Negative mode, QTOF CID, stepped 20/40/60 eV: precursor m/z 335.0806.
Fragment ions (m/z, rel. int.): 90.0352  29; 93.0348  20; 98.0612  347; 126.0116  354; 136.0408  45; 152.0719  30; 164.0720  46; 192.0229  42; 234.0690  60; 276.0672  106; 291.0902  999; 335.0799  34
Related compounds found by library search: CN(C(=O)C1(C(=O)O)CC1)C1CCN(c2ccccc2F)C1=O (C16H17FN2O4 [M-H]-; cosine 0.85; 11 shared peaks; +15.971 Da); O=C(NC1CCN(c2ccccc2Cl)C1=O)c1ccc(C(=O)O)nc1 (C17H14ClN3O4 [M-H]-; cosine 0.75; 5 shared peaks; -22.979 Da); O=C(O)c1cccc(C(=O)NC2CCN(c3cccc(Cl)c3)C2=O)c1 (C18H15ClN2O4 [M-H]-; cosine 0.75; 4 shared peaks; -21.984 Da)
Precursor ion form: [M-H]-
Composition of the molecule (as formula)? C16H17ClN2O4
Main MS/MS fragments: 291.0902 C15H16ClN2O2-, 276.0672 C14H13ClN2O2-, 164.0720 C9H10NO2-, 126.0116 C6H5ClN-, 98.0612 C5H8NO-
What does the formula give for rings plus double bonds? 9
SMILES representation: c1ccc(Cl)c(N2CCC(N(C)C(=O)C3(C(=O)O)CC3)C2=O)c1
What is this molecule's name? 1-{[1-(2-chlorophenyl)-2-oxopyrrolidin-3-yl](methyl)carbamoyl}cyclopropane-1-carboxylic acid
